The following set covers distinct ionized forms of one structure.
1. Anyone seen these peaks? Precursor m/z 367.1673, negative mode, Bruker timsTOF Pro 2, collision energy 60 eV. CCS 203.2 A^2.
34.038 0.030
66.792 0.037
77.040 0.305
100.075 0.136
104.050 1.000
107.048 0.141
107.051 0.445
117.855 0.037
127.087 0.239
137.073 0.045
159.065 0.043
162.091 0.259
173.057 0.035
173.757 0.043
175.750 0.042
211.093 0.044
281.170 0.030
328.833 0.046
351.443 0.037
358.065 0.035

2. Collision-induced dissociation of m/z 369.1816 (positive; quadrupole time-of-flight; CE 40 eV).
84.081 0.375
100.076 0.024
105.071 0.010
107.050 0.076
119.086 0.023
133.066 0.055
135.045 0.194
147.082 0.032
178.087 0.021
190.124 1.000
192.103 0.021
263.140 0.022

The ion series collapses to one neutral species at 368.1746 from 367.1673 as [M-H]-; 368.1743 from 369.1816 as [M+H]+.
{"formula": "C21H24N2O4", "fragments": "from the [M+H]+ precursor, 190.124 C12H16NO+; 135.045 C8H7O2+; 133.066 C9H9O+; 107.050 C7H7O+; 84.081 C5H10N+", "smiles": "CC1CN(C(C)C(=O)NCc2ccc(C(=O)O)cc2)Cc2ccccc2O1"}
